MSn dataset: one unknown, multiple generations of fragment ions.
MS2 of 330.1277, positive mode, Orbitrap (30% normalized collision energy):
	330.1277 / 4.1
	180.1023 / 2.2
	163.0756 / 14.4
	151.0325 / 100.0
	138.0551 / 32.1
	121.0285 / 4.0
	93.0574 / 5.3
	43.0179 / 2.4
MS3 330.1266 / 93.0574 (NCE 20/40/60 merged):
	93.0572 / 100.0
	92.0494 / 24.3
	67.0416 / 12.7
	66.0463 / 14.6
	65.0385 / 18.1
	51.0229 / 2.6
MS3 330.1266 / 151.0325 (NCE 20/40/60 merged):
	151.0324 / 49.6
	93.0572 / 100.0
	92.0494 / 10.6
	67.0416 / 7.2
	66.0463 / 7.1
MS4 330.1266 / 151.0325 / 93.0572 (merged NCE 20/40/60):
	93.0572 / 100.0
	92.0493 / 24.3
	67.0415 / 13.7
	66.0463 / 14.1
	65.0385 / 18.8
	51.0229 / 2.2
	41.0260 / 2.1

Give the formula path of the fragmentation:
C17H20N3O2S+, minus C11H13N2O2S gives C6H7N+
C17H20N3O2S+, minus C10H13NO2 gives C7H7N2S+, minus CNS gives C6H7N+
Give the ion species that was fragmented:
[M+H]+
Determine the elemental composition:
C17H19N3O2S
Translate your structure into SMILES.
CC(C)Oc1ccccc1C(=O)NC(=S)NCc1cccnc1
